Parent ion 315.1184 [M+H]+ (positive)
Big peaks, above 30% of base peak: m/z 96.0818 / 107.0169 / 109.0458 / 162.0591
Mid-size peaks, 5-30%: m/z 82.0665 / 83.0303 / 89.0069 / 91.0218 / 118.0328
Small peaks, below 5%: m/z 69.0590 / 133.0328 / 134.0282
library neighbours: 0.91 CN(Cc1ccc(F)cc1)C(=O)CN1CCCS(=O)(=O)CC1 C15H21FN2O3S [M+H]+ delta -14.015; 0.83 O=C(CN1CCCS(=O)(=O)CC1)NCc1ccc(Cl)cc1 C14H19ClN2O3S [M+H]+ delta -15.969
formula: C14H19FN2O3S
smiles: O=C(CN1CCCS(=O)(=O)CC1)NCc1ccccc1F
instrument: Bruker timsTOF Pro 2
collision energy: 60 eV
